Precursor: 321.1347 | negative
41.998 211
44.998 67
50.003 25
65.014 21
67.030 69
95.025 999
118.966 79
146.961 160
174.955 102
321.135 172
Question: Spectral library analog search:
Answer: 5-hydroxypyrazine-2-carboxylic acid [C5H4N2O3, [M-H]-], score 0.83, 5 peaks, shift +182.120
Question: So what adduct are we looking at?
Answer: [M-H]-
Question: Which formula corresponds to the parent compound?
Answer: C18H18N4O2
Question: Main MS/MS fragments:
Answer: 95.025 C4H3N2O-; 67.030 C3H3N2-; 41.998 CNO-
Question: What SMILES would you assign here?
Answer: O=C(Cc1c[nH]c2ccccc12)N1CCC(Oc2cnccn2)C1
Question: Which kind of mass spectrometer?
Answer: Orbitrap ID-X, MSn scans merged into one pseudo-MS2
Question: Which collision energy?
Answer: merged NCE 20/30/40/60
